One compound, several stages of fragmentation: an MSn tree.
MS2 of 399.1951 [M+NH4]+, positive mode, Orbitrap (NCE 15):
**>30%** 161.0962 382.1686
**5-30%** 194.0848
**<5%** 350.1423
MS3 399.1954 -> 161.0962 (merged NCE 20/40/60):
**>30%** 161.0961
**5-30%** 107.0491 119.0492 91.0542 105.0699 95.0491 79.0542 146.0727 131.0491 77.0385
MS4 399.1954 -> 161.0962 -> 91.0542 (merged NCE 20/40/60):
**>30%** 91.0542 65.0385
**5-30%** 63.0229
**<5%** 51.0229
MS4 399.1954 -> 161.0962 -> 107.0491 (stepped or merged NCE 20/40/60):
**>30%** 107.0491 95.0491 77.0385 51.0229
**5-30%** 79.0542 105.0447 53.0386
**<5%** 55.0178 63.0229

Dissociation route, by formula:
C19H31N2O5S+ -(C8H18N2O4S)-> C11H13O+ -(C4H6O)-> C7H7+
C19H31N2O5S+ -(C8H18N2O4S)-> C11H13O+ -(C4H6)-> C7H7O+
- Give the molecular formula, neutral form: C19H27NO5S
- Output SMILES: COCCN(C(=O)C1CC(C)(C)Oc2ccccc21)C1CCS(=O)(=O)C1
